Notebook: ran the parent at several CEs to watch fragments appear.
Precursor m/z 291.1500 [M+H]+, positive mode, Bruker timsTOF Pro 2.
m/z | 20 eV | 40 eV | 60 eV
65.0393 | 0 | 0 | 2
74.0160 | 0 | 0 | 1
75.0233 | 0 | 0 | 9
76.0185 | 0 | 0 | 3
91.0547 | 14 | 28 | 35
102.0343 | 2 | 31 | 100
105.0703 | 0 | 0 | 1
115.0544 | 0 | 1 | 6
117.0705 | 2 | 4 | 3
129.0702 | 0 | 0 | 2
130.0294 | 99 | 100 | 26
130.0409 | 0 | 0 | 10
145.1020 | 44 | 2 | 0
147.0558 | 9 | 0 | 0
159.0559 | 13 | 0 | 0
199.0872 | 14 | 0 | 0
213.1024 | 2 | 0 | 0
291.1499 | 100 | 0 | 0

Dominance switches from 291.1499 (C19H19N2O+) to 102.0343 (C7H4N+) across the collision energy range.
Determine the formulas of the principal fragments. 199.0872 C12H11N2O+; 159.0559 C9H7N2O+; 145.1020 C11H13+; 130.0294 C8H4NO+; 102.0343 C7H4N+; 91.0547 C7H7+
Which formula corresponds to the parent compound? C19H18N2O
Annotated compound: 4-(2-benzylpyrrolidine-1-carbonyl)benzonitrile
Structure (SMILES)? N#Cc1ccc(C(=O)N2CCCC2Cc2ccccc2)cc1
